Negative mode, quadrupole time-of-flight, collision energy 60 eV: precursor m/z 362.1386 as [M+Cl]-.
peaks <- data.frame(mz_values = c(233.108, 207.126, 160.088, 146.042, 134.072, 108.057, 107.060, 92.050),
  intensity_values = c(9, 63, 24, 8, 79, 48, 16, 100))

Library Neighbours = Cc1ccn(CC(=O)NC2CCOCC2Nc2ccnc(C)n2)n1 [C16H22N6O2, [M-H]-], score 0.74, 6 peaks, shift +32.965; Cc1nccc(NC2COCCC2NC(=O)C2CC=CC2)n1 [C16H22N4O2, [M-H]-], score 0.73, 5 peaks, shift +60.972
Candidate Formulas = C17H21N5O2 (-1.0 ppm), C10H26FN7S2 (+5.1 ppm), C10H26N5O5P (+6.2 ppm), C13H29NO6S (-7.2 ppm); 27 CHNOPSFCl formulas within 10 ppm
Formula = C17H21N5O2
Precursor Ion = C17H21ClN5O2-
Groups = amide; pyridine; pyrimidine
Smiles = Cc1nccc(NC2COCCC2NC(=O)Cc2cccnc2)n1
